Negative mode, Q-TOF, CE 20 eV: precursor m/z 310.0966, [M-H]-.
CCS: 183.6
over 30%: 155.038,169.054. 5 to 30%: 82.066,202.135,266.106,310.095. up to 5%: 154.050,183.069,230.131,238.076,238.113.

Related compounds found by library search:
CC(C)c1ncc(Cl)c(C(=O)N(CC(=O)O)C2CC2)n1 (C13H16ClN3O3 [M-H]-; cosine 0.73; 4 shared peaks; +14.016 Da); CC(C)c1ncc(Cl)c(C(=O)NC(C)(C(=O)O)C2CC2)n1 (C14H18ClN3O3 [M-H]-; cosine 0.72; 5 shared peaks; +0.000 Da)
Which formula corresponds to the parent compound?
C14H18ClN3O3
Precursor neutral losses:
CO2 (carbon dioxide) to 266.106
What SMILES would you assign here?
CC(C)c1ncc(Cl)c(C(=O)N(C2CC2)C(C)C(=O)O)n1
Q: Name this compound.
2-{1-[5-chloro-2-(propan-2-yl)pyrimidin-4-yl]-N-cyclopropylformamido}propanoic acid
